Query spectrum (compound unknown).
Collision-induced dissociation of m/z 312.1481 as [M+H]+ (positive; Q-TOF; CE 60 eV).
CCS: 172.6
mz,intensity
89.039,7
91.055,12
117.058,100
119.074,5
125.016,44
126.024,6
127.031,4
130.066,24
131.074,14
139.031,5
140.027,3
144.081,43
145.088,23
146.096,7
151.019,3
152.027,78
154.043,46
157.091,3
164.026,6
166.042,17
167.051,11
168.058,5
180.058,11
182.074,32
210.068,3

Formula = C15H22ClN3O2
Smiles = CN(C)CC(=O)NCc1cc(Cl)ccc1N1CCOCC1
